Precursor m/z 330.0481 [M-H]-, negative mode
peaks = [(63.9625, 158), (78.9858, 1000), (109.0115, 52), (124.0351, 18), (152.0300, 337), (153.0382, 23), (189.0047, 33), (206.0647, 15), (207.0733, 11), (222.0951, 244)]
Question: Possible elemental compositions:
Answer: C11H17ClF2NO4P (+0.6 ppm), C13H17NO5S2 (+1.7 ppm), C15H11FN3O3P (+9.6 ppm); 86 CHNOPSFCl formulas within 10 ppm
Question: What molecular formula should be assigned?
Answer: C13H17NO5S2
Question: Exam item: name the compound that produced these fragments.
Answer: 1-[4-(methanesulfonylmethyl)-5-methylthiophene-2-carbonyl]pyrrolidine-2-carboxylic acid
Question: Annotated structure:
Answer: Cc1sc(C(=O)N2CCCC2C(=O)O)cc1CS(C)(=O)=O
Question: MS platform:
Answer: Bruker timsTOF Pro 2
Question: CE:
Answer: 40 eV
Question: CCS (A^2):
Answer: 172.0
